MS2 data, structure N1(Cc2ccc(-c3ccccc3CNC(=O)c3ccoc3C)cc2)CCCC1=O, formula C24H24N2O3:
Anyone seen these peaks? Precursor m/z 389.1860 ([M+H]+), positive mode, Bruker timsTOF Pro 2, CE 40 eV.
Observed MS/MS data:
strong (>30%): 179.086 [C14H11+]
medium (5-30%): 98.060 [C5H8NO+] 109.029 [C6H5O2+] 124.040 [C6H6NO2+] 181.100 [C14H13+] 275.107 [C19H15O2+]
weak (<5%): 70.065 [C4H8N+] 178.078 [C14H10+]
